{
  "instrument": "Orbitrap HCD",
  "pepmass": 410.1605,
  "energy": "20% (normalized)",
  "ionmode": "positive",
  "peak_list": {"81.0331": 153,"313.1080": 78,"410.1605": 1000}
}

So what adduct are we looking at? [M+H]+
Which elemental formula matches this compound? C24H19N5O2
What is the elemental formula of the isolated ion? C24H20N5O2+
Can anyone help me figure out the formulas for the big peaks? 313.1080 C19H13N4O+, 81.0331 C5H5O+
To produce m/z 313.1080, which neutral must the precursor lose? C5H7NO
rdbe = 18
Putative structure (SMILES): O=C(NCc1ccco1)c1cccc(Nc2c(-c3ccccc3)nc3cnccn23)c1
What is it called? N-[(FURAN-2-YL)METHYL]-3-({2-PHENYLIMIDAZO[1,2-A]PYRAZIN-3-YL}AMINO)BENZAMIDE
